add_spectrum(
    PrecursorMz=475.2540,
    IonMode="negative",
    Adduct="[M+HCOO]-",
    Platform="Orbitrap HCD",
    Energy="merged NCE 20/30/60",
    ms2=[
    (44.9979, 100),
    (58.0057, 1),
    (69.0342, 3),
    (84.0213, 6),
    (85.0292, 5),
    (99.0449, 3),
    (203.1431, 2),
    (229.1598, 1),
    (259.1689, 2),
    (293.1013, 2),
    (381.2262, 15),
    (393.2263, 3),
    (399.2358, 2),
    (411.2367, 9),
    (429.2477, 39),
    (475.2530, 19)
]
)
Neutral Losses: CH2O2 (formic acid from the adduct) to 429.2477
Formula: C22H38O8
Groups: alcohol; methoxy; epoxide
Smiles: C12CC(O)C(O)C3(CO3)C1(C)CCC(C)C2(C)CCC1(O)C(OC)OC(OC)C1O
